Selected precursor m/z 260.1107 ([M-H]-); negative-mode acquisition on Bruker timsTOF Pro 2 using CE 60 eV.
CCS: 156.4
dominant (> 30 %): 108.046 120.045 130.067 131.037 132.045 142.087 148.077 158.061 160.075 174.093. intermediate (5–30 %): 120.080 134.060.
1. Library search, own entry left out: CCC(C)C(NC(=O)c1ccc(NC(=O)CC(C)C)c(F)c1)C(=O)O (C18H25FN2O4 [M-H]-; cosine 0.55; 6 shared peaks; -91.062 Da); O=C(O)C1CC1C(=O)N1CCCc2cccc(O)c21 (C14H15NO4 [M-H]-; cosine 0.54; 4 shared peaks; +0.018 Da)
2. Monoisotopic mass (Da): 261.1176
3. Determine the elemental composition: C12H17F2NO3
4. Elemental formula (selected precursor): C12H16F2NO3-
5. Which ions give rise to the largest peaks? 160.075 C10H10NO-; 142.087 C7H12NO2-; 134.060 C8H8NO-; 132.045 C8H6NO-; 120.080 C8H10N-; 120.045 C7H6NO-
6. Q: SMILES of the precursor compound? CC1CCCN(C(=O)C2CC(F)(F)C2)C1C(=O)O
7. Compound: 1-(3,3-difluorocyclobutanecarbonyl)-3-methylpiperidine-2-carboxylic acid
